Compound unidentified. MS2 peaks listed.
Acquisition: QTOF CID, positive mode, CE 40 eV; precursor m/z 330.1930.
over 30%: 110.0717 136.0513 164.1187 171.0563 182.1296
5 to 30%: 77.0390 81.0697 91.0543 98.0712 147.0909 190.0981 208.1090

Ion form [M+H]+; neutral M computed as 330.1930 - 1.0073 = 329.1857.
A 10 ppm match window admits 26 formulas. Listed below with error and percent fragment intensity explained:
C17H23N5O2 +1.7 ppm, 100%
C12H24ClN9 +4.3 ppm, 100%
C12H21F2N9 -9.3 ppm, 96%
Explained-intensity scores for C17H23N5O2 and C12H24ClN9 are indistinguishable; the molecular formula is C17H23N5O2 (+1.7 ppm, RDBE 9).
Annotated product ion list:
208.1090 C10H14N3O2+, loss of C7H10N2
190.0981 C10H12N3O+, loss of C7H12N2O
182.1296 C9H16N3O+, loss of C8H8N2O
164.1187 C9H14N3+, loss of C8H10N2O2
136.0513 C6H6N3O+, loss of C11H18N2O
110.0717 C5H8N3+, loss of C12H16N2O2
98.0712 C4H8N3+, loss of C13H16N2O2
Give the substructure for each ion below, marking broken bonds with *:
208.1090 *C(=O)Nc1cc(C2CCCOC2)nn1C
182.1296 *Nc1cc(C2CCCOC2)nn1C
136.0513 *CC(=O)Nc1cc(*)nn1C
98.0712 *Nc1cc(*)nn1C
Output: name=3-[3-(but-3-yn-1-yl)-3H-diazirin-3-yl]-N-[1-methyl-3-(oxan-3-yl)-1H-pyrazol-5-yl]propanamide; formula=C17H23N5O2; smiles=C#CCCC1(CCC(=O)Nc2cc(C3CCCOC3)nn2C)N=N1
